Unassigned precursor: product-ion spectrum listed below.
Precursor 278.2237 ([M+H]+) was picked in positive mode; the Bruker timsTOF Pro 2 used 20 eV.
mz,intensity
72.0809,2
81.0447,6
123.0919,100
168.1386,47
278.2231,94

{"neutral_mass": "277.2154", "precursor_ion": "C16H28N3O+", "fragments": "168.1386 C10H18NO+, 123.0919 C7H11N2+, 81.0447 C4H5N2+", "formula": "C16H27N3O", "rdbe": "5", "groups": "tertiary amine, imidazole", "smiles": "CC(C)n1ccnc1CN1CCOCC(C2CCC2)C1"}
